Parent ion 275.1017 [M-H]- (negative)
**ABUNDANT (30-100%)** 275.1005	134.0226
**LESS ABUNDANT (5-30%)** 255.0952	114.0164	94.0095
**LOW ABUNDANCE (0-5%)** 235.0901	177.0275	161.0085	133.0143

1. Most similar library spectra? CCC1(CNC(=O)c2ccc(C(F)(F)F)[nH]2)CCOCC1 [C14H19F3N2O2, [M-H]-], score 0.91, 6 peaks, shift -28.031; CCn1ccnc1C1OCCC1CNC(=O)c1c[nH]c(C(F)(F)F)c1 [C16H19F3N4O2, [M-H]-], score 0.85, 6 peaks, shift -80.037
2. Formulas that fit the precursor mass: C14H19ClF2O (-1.0 ppm), C12H15F3N2O2 (+1.5 ppm), C9H17ClN6O2 (-4.3 ppm), C11H20ClF3O2 (-5.1 ppm), C14H16N2O4 (-7.4 ppm); 22 CHNOPSFCl formulas within 10 ppm
3. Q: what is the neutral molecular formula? C12H15F3N2O2
4. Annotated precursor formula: C12H14F3N2O2-
5. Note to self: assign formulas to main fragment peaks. 255.0952 C12H13F2N2O2-; 134.0226 C5H3F3N-; 133.0143 C5H2F3N-; 114.0164 C5H2F2N-; 94.0095 C5HFN-
6. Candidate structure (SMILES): O=C(NCCC1CCOC1)c1ccc(C(F)(F)F)[nH]1
7. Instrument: Bruker timsTOF Pro 2
8. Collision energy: 40 eV
9. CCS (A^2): 161.8
